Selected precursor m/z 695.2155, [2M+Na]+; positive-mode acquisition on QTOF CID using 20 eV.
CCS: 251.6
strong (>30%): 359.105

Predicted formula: C16H20N2O4S.
